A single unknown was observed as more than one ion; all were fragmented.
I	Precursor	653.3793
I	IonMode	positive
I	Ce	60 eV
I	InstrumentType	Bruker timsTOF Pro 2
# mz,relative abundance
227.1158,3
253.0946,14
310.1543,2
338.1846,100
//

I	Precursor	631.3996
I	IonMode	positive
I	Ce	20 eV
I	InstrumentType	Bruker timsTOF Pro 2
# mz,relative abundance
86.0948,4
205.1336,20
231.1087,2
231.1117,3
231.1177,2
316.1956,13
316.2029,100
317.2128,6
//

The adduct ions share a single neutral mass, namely 315.1950 from 653.3793 as [2M+Na]+; 315.1962 from 631.3996 as [2M+H]+.
Which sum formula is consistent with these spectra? C18H25N3O2. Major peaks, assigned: from the [2M+H]+ precursor, 316.2029 C18H26N3O2+, 231.1117 C13H15N2O2+, 205.1336 C12H17N2O+, 86.0948 C5H12N+. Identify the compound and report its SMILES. O=C(NCC1CCC1)NC(CN1CCCC1=O)c1ccccc1.
